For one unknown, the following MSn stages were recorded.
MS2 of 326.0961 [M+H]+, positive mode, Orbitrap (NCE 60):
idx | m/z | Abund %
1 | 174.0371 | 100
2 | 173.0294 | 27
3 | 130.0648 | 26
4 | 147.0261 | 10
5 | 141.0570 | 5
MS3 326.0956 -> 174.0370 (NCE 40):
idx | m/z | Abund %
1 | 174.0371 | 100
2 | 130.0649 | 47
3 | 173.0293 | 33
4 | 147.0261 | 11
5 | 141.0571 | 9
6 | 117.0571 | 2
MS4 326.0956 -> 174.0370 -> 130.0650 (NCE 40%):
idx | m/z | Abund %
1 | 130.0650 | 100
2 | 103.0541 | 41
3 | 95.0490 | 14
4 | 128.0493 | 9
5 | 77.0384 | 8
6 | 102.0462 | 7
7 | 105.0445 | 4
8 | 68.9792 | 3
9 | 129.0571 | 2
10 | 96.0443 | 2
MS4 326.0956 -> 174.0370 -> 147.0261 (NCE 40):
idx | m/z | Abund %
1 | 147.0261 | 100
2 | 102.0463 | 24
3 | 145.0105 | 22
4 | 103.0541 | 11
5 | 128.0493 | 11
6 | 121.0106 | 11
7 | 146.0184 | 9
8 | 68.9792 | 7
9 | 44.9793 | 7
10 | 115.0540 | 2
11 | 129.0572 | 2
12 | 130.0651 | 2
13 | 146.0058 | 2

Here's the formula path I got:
C17H16N3O2S+ -(C7H8N2O2)-> C10H8NS+ -(CS)-> C9H8N+
C17H16N3O2S+ -(C7H8N2O2)-> C10H8NS+ -(CHN)-> C9H7S+
Question: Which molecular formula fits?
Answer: C17H15N3O2S
Question: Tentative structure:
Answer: O=C(NCc1cccnc1-c1cccs1)c1cc(C2CC2)on1
